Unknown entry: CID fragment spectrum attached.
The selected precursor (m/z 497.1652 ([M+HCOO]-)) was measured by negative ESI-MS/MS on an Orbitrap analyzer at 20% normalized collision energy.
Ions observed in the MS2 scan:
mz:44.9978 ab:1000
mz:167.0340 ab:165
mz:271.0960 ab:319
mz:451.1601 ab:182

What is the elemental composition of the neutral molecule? C22H28O10. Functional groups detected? alcohol, methoxy, glycoside, benzene ring. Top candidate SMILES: C1(CO)OC(OC(C)(C)C2Cc3c(cc4oc(C)cc(=O)c4c3OC)O2)C(O)C(O)C1O. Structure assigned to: 5-O-Methylvisammioside. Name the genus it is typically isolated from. Saposhnikovia.
